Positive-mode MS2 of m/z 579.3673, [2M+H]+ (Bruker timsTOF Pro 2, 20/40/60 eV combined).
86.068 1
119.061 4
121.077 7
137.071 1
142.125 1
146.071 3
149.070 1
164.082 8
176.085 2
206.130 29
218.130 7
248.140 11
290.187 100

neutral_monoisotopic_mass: 289.1790
Neutral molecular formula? C16H23N3O2
Calculate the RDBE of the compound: 7
Enter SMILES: n1ccc(C(=O)N(C(C)C)C2CCOCC2)nc1C1CC1
